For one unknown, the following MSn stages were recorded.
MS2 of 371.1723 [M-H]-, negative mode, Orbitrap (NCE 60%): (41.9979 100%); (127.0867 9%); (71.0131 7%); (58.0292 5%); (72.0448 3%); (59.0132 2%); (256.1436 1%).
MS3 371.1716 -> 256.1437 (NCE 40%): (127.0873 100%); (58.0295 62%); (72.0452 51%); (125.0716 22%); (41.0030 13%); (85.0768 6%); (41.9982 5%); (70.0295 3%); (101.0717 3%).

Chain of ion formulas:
C19H23N4O4- -(C4H5NO3)-> C15H18N3O-
1. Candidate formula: C19H24N4O4
2. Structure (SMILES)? O=C(O)CCNC(=O)N1CCN(C(=O)CCc2c[nH]c3ccccc23)CC1
3. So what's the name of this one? N-({4-[3-(1H-indol-3-yl)propanoyl]piperazin-1-yl}carbonyl)-beta-alanine
